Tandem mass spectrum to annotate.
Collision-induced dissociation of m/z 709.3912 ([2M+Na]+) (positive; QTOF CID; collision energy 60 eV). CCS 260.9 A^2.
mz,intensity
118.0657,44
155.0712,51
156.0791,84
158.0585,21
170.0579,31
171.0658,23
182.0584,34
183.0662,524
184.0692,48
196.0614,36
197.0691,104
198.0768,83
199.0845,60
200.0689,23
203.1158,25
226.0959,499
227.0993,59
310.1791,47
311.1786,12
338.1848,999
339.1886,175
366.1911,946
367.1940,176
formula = C18H25N5O2
groups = amide; alcohol; benzene ring
smiles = n1nc(CN(C)C(=O)c2ccccc2)nn1CC(O)C1CCCCC1
